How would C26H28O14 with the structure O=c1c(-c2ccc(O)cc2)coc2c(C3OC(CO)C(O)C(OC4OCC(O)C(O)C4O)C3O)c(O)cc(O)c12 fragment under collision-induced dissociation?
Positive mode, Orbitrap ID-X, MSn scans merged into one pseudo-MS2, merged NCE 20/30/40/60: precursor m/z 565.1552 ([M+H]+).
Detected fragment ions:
[433.1133   100 [C21H21O10+], 313.0710   69 [C17H13O6+], 415.1030   56 [C21H19O9+], 283.0606   53 [C16H11O5+], 565.1554   23 [C26H29O14+], 397.0924   19 [C21H17O8+], 79.0178   18 [C5H3O+], 284.0684   17 [C16H12O5+], 367.0816   15 [C20H15O7+], 337.0710   14 [C19H13O6+], 323.0920   14, 295.0606   9 [C17H11O5+]]
